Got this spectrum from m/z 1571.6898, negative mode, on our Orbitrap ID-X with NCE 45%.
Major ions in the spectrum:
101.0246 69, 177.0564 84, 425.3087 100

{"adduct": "[M-H]-", "precursor_ion": "C75H111O35-", "formula": "C75H112O35", "class": "Prenol lipids", "smiles": "COc1ccc(C=CC(=O)OC2C(C)OC(OC(=O)C34CCC(C)(C)CC3C3=CCC5C6(C)CC(O)C(OC7OC(CO)C(O)C(O)C7O)C(C)(C(=O)O)C6CCC5(C)C3(CO)CC4)C(OC3OC(C)C(OC4OCC(OC5OC(CO)C(O)C(O)C5O)C(O)C4O)C(O)C3O)C2OC2OC(C)C(O)C(O)C2O)cc1", "name": "Senegin III", "main_genus": "Polygala"}
